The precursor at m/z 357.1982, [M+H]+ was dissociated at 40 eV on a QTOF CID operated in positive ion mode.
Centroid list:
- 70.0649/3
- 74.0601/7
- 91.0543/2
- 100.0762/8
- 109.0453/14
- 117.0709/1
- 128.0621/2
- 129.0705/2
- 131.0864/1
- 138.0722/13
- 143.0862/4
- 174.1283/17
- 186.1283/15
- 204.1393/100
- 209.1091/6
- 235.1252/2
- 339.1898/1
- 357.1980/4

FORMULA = C21H25FN2O2
SMILES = O=C(CN1CCC(c2ccccc2)C(CO)C1)NCc1ccccc1F
